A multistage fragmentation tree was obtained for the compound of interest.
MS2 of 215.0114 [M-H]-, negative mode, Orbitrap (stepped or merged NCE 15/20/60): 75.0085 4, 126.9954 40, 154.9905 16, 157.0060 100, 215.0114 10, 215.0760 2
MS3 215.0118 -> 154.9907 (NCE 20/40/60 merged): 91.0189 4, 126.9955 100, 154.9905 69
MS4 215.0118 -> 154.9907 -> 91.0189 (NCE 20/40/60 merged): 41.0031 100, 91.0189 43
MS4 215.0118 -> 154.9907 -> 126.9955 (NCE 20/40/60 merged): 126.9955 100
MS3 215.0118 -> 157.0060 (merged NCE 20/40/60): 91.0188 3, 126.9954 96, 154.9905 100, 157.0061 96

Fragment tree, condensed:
C9H8ClO4- -(C2H4O2)-> C7H4ClO2- -(CHClO)-> C6H3O-
C9H8ClO4- -(C2H4O2)-> C7H4ClO2- -(CO)-> C6H4ClO-
C9H8ClO4- -(C2H2O2)-> C7H6ClO2-
Based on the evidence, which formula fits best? C9H9ClO4. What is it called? Cloxyfonac. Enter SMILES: O=C(O)COc1ccc(Cl)cc1CO.
